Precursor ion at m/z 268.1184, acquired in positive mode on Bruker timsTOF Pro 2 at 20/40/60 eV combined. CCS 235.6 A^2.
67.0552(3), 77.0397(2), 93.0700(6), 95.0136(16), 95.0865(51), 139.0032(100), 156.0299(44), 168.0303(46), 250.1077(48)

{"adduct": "[M+H]+", "neutral_mass": "267.1107", "formula": "C13H17NO5", "precursor_ion": "C13H18NO5+", "neutral_losses": "H2O (water) to 250.1077", "smiles": "O=C(O)c1ccc(C(=O)NCC2CCCCC2O)o1"}
